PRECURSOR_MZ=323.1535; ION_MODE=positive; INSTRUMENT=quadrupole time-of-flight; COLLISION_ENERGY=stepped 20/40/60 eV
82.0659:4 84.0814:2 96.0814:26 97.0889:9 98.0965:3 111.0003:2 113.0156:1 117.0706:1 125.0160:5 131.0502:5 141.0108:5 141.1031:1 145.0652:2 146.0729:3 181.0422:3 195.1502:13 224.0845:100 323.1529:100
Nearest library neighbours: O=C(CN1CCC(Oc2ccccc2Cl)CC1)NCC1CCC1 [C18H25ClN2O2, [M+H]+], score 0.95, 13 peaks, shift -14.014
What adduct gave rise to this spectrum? [M+H]+
Mass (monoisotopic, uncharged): 322.1448
Give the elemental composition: C17H23ClN2O2
Fragmentation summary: 224.0845 C12H15ClNO+, 195.1502 C11H19N2O+, 141.0108 C7H6ClO+, 131.0502 C9H7O+, 125.0160 C7H6Cl+, 97.0889 C6H11N+, 96.0814 C6H10N+, 82.0659 C5H8N+
Anyone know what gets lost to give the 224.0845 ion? C5H9NO
Which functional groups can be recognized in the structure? amide, tertiary amine, benzene ring, piperidine, aryl chloride
SMILES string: N(CC1CC1)C(=O)CN1CCC(Oc2ccccc2Cl)CC1
